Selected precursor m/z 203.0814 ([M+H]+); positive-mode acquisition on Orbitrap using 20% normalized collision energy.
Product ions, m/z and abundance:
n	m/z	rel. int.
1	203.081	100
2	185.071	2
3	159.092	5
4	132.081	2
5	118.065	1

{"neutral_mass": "202.0742", "candidate_formulas": "C11H10N2O2 (-0.5 ppm), C8H14ClF3 (+2.5 ppm), C6H11ClN6 (+3.7 ppm)", "formula": "C11H10N2O2", "fragments": "159.092 C10H11N2+", "smiles": "Cn1cc(-c2cccc(C(=O)O)c2)cn1"}
